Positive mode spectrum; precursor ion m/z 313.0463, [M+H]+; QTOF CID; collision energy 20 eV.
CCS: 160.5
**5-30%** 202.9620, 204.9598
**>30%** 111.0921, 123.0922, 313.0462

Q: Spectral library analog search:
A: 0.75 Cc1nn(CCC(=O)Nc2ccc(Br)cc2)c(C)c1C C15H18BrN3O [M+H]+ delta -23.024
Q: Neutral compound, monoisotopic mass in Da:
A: 312.0386
Q: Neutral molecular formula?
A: C12H14BrFN4
Q: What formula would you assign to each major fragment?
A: 202.9620 C6H5BrFN2+; 123.0922 C7H11N2+; 111.0921 C6H11N2+
Q: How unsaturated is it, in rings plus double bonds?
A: 7
Q: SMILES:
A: Cc1nn(C)c(C)c1CNc1ncc(F)cc1Br
